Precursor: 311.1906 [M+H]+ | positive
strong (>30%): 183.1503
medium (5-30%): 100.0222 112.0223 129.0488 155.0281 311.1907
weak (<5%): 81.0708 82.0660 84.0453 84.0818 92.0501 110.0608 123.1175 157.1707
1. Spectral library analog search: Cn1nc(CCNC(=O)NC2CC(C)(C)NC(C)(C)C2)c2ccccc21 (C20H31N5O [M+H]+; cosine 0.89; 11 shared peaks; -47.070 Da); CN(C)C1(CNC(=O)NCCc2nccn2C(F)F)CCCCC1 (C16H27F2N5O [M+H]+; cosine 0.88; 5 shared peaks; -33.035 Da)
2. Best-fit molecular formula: C15H26N4OS
3. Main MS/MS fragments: 183.1503 C10H19N2O+, 155.0281 C6H7N2OS+, 129.0488 C5H9N2S+, 123.1175 C9H15+, 112.0223 C5H6NS+, 110.0608 C6H8NO+, 100.0222 C4H6NS+, 84.0818 C5H10N+
4. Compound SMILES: CC1(C)CC(NC(=O)NCCc2nccs2)CC(C)(C)N1
5. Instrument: Bruker timsTOF Pro 2
6. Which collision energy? 20/40/60 eV combined
7. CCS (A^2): 174.1
